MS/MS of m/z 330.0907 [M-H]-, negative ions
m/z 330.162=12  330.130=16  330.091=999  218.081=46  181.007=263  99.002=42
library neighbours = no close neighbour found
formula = C16H17N3O3S
fragments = 218.081 C12H12NO3-; 181.007 C7H5N2O2S-; 99.002 C3H3N2S-
smiles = CCOc1ccc(N2CC(C(=O)Nc3nccs3)CC2=O)cc1
instrument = Orbitrap ID-X
collision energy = NCE 20%
